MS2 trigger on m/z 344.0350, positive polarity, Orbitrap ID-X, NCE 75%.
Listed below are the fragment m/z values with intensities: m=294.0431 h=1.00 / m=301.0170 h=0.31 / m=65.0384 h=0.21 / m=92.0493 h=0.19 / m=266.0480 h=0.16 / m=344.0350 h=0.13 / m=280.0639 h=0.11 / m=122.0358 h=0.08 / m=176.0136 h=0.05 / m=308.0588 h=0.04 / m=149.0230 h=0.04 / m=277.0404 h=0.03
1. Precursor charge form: [M+H]+
2. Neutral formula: C17H11Cl2N3O
3. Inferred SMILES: Cn1c(=O)c(-c2nc3ccccc3[nH]2)c(Cl)c2cc(Cl)ccc21
